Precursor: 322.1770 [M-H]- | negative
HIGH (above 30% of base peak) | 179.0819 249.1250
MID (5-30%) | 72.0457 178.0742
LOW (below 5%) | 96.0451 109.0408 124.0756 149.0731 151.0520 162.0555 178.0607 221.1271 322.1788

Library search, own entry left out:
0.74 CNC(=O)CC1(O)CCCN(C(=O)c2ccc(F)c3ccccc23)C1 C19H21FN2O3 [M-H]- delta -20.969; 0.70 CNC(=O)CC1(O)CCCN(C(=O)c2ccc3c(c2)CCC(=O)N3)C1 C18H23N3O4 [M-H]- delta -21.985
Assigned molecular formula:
C16H25N3O4
Top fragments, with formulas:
249.1250 C13H17N2O3-, 179.0819 C9H11N2O2-, 178.0742 C9H10N2O2-, 109.0408 C5H5N2O-, 72.0457 C3H6NO-
Please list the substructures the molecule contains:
amide, alcohol, piperidine
Deduced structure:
CNC(=O)CC1(O)CCCN(C(=O)c2c(C)noc2C(C)C)C1
Putative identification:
2-{3-hydroxy-1-[3-methyl-5-(propan-2-yl)-1,2-oxazole-4-carbonyl]piperidin-3-yl}-N-methylacetamide
Which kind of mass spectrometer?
Bruker timsTOF Pro 2
Which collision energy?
20 eV
CCS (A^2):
175.3
